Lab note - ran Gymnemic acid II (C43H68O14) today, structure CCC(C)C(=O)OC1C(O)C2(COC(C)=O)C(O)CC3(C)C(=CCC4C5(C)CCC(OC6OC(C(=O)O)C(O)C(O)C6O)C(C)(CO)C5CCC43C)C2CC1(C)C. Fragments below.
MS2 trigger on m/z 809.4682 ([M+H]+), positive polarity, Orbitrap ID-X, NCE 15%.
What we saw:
189.163 20
197.133 27
205.159 37
207.174 37
211.148 49
229.159 42
359.275 30
377.284 29
417.316 74
435.326 100
453.337 22
611.356 50
629.370 35
